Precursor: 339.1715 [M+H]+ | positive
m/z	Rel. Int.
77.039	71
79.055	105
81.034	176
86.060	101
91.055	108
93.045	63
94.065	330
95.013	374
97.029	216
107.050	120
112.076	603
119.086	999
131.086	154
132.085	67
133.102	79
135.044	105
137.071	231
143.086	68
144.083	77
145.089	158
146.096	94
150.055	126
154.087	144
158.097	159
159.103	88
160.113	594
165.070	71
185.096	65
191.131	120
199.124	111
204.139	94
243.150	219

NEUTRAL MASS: 338.1630
FORMULA: C20H22N2O3
FRAGMENTS: 160.113 C11H14N+, 137.071 C7H9N2O+, 119.086 C9H11+
SMILES: Cc1ccc(C2CN(Cc3cc(-c4ccco4)on3)CCO2)c(C)c1
INSTRUMENT: Bruker timsTOF Pro 2
COLLISION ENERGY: 40 eV
CCS: 188.4
